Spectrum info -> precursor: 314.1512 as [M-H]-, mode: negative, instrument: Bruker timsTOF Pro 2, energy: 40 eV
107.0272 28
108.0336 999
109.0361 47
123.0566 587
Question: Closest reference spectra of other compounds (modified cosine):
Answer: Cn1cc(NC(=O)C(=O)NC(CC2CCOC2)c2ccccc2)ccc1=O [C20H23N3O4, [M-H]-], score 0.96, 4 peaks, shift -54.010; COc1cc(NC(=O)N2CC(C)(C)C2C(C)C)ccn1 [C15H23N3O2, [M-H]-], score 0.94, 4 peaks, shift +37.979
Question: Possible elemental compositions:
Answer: C8H23FN7O3P (+0.2 ppm), C17H21N3O3 (+0.6 ppm), C15H23F2N3S (+1.3 ppm), C14H22FN3O4 (-3.0 ppm), C14H28ClF2NS (-4.5 ppm); 34 CHNOPSFCl formulas within 10 ppm
Question: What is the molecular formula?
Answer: C17H21N3O3
Question: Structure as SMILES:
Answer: CC(C)Oc1cccc(CNC(=O)Nc2ccc(=O)n(C)c2)c1
